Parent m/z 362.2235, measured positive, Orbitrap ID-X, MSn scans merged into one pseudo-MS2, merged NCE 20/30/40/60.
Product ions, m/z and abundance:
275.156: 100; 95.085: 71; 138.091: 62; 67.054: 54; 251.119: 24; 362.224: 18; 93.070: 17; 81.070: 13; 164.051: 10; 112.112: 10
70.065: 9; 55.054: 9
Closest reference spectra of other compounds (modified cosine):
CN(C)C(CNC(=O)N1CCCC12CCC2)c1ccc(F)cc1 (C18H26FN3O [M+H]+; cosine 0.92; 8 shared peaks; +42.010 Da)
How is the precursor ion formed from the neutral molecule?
[M+H]+
Which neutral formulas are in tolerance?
C10H26F3N9O2 (+0.2 ppm), C20H28FN3O2 (-0.9 ppm), C12H30ClF2N7O (-1.7 ppm), C13H28FN9S (-2.8 ppm), C22H32ClNO (-2.8 ppm); 15 CHNOPSFCl formulas within 5 ppm
Based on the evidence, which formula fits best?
C20H28FN3O2
Label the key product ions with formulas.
275.156 C16H20FN2O+, 251.119 C13H16FN2O2+, 164.051 C9H7FNO+, 138.091 C8H12NO+, 95.085 C7H11+, 93.070 C7H9+, 81.070 C6H9+, 67.054 C5H7+
Characteristic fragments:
70.065 = pyrrolinium (proline/pyrrolidine immonium)
Any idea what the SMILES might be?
O=C(NCC(c1ccccc1F)N1CCOCC1)N1CCC(C2CC2)C1
